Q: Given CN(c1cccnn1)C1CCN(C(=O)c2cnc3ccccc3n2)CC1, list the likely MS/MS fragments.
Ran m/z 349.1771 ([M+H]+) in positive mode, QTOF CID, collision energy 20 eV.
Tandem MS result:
over 30%: [240.1137 [C14H14N3O+],243.1246 [C13H15N4O+],349.1772 [C19H21N6O+]]
5 to 30%: [110.0715 [C5H8N3+],148.1125]
up to 5%: [129.0450 [C8H5N2+],157.0403 [C9H5N2O+],160.0515,186.0662 [C10H8N3O+],238.0983 [C14H12N3O+]]
